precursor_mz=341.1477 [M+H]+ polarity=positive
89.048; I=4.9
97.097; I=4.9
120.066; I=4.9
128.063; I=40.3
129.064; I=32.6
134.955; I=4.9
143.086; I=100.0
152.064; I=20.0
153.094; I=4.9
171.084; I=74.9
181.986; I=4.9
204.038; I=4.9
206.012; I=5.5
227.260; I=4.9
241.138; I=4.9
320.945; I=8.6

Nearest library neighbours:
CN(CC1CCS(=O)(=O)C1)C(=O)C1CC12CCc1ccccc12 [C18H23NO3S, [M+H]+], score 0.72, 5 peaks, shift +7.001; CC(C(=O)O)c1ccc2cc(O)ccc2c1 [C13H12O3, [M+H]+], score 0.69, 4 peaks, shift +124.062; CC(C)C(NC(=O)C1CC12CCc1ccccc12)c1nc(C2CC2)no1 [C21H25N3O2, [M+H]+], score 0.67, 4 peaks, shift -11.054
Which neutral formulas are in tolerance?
C12H25N2O7P (+1.4 ppm), C17H19F3N2O2 (+1.6 ppm), C12H26ClN4O3P (-7.9 ppm), C16H27Cl2FO2 (+9.4 ppm); 61 CHNOPSFCl formulas within 10 ppm
Which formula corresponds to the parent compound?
C17H19F3N2O2
Substructure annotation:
amide, secondary amine, benzene ring, furan, trifluoromethyl
Any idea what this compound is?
N-[(1-benzofuran-2-yl)(cyclopropyl)methyl]-3-[(2,2,2-trifluoroethyl)amino]propanamide
SMILES:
O=C(CCNCC(F)(F)F)NC(c1cc2ccccc2o1)C1CC1
Instrument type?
Bruker timsTOF Pro 2
Collision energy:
stepped 20/40/60 eV
Collision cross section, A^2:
248.2
